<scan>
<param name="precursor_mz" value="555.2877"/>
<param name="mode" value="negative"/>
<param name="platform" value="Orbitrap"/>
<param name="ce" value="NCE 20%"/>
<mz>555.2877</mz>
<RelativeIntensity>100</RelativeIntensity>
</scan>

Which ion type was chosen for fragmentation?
[M-H]-
Possible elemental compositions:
C23H43ClF2N6O5 (-0.3 ppm), C25H42FN6O5P (+2.1 ppm), C31H44N2O5S (-3.8 ppm), C26H45Cl2F3N4O (+4.9 ppm); 140 CHNOPSFCl formulas within 5 ppm
Which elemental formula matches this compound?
C31H44N2O5S
